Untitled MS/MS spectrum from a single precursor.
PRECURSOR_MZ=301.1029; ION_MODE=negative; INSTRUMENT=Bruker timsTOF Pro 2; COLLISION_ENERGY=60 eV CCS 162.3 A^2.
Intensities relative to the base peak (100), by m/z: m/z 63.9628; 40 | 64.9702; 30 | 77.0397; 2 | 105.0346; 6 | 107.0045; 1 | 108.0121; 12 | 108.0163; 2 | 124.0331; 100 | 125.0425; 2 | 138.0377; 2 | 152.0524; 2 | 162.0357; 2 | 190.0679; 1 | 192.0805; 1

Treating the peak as [M-H]- leaves a neutral of 301.1029 + 1.0073 = 302.1102 Da.
50 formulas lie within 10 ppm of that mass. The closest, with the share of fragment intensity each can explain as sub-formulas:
C13H19FN2O3S +0.4 ppm, 100%
C7H20FN6O2PS +3.9 ppm, 96%
C16H18N2O2S +4.2 ppm, 99%
C8H22N4O4S2 +6.4 ppm, 94%
C13H19FN2O3S and C16H18N2O2S explain the fragments about equally well. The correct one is C13H19FN2O3S (+0.4 ppm, RDBE 5).
My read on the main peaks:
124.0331 C7H5FO-, loss of C6H13N2O2S
108.0121 C2H6NO2S-, loss of C11H12FNO
105.0346 C7H5O-, loss of C6H13FN2O2S
64.9702 HO2S-, loss of C13H17FN2O
63.9628 O2S-, loss of C13H18FN2O
Here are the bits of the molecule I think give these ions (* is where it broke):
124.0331 *Cc1cc(O)cc(F)c1
108.0121 *S(=O)(=O)NCC
105.0346 *Cc1cc(*)cc(O)c1
Correct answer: CCNS(=O)(=O)C1CCN(Cc2cc(O)cc(F)c2)C1 with formula C13H19FN2O3S
Any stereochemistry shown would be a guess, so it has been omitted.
